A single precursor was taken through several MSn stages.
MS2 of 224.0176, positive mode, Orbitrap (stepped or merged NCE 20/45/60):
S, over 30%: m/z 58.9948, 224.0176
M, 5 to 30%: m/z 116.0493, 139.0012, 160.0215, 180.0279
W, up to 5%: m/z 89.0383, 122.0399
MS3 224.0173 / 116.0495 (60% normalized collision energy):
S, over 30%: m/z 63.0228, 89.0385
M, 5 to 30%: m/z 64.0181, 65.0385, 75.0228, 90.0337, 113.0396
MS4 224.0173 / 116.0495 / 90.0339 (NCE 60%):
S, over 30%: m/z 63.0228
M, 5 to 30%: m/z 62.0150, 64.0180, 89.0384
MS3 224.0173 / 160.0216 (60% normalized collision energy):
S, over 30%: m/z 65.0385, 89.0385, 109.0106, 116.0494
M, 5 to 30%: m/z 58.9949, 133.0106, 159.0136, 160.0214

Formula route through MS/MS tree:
C10H7FNO2S+, minus CHFO2 gives C9H6NS+
Q: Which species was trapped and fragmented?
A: [M+H]+
Q: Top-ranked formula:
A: C10H6FNO2S
Q: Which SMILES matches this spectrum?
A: O=C(O)c1cnc(-c2ccccc2F)s1
